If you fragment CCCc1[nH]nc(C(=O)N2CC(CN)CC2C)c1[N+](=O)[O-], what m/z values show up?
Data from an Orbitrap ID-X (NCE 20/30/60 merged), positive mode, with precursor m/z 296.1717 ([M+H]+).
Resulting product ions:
70.0649,35.2
79.0540,12.2
81.0697,22.0
84.0807,5.3
96.0807,5.5
98.0963,15.0
182.0562,11.1
199.0825,18.7
211.0826,7.6
279.1453,15.2
296.1719,100.0
